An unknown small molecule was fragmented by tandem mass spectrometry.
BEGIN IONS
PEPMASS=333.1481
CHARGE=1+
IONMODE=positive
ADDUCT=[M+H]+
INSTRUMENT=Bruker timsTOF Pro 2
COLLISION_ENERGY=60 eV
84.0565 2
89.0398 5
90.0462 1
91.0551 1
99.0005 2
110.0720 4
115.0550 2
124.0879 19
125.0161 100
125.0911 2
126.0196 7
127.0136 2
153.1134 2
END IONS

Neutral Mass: 332.1404
Precursor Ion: C17H22ClN4O+
Fragments: 125.0161 C7H6Cl+; 124.0879 C6H10N3+; 110.0720 C5H8N3+
Diagnostic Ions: 125.0161 = chlorobenzyl
Formula: C17H21ClN4O
Rdbe: 9
Groups: amide, benzene ring, pyrrolidine, aryl chloride
Smiles: Cn1cnnc1C1CCN(C(=O)C(C)(C)c2ccccc2Cl)C1
Name: 2-(2-chlorophenyl)-2-methyl-1-[3-(4-methyl-4H-1,2,4-triazol-3-yl)pyrrolidin-1-yl]propan-1-one
